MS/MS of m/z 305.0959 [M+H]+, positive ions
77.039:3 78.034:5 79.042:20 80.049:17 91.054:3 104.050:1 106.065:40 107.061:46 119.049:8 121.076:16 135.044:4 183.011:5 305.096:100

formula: C15H16N2O3S
fragments: 107.061 C6H7N2+, 106.065 C7H8N+, 79.042 C5H5N+
smiles: CC(NS(=O)(=O)c1ccc2c(c1)CCO2)c1cccnc1
instrument: Bruker timsTOF Pro 2
collision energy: stepped 20/40/60 eV
ccs: 173.9
